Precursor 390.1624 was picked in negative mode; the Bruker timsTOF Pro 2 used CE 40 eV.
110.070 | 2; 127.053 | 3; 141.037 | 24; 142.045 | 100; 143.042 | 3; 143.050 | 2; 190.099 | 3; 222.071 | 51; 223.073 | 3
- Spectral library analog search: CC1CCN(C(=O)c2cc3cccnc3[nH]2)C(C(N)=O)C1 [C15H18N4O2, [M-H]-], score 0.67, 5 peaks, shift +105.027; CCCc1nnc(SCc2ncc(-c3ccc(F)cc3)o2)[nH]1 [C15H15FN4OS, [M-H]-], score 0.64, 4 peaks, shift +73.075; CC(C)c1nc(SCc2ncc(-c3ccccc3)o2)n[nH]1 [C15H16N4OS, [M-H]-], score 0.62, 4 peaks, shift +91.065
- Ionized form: [M-H]-
- What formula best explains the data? C18H25N5O3S
- Give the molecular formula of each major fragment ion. 222.071 C10H12N3OS-, 142.045 C5H8N3S-, 141.037 C7H9OS-
- Which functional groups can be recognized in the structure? imide; urea; thioether; furan
- Connectivity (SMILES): CC(C)c1nnc(SCCCN2C(=O)NC(C)(C)C2=O)n1Cc1ccco1
